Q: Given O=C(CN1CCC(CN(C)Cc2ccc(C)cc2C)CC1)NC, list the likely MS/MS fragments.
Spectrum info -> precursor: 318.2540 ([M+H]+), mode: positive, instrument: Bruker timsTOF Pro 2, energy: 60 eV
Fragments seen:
77.0388 10 C6H5+
79.0544 6 C6H7+
81.0703 2 C6H9+
82.0655 13 C5H8N+
91.0544 51 C7H7+
93.0701 5 C7H9+
95.0730 2 C6H9N+
98.0966 10 C6H12N+
101.0712 7 C4H9N2O+
103.0546 11 C8H7+
104.0619 12 C8H8+
108.0812 2 C7H10N+
110.0970 43 C7H12N+
115.0544 6 C9H7+
117.0703 15 C9H9+
119.0860 100 C9H11+
138.0919 6 C8H12NO+
169.1346 41 C9H17N2O+
